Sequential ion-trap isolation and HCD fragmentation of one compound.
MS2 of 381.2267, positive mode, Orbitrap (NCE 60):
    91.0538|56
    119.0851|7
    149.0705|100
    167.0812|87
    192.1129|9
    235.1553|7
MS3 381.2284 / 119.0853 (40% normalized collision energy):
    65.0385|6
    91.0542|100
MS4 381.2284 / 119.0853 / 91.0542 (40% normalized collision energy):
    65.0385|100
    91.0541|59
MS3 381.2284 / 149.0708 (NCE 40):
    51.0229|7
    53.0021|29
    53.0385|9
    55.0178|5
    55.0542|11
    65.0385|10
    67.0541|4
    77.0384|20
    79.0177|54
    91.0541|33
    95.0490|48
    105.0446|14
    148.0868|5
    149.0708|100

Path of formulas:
C22H29N4O2+, minus C13H18N4O2 gives C9H11+, minus C2H4 gives C7H7+
C22H29N4O2+, minus C14H20N2O gives C8H9N2O+
Ionized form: [M+H]+. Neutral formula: C22H28N4O2. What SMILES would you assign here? CCC(C(=O)N1CCN(C(=O)c2cc3n(n2)CCCC3)CC1)c1ccccc1.
